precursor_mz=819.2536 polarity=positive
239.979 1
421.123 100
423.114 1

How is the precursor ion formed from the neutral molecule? [2M+Na]+. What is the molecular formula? C18H26N2O4S2. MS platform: Bruker timsTOF Pro 2. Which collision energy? stepped 20/40/60 eV. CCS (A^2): 270.6.
